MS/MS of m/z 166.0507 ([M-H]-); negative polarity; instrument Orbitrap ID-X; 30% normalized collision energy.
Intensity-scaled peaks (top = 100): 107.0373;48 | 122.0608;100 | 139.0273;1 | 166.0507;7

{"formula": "C8H9NO3", "groups": "carboxylic acid; pyridine", "smiles": "CCc1c[nH]c(=O)c(C(=O)O)c1"}
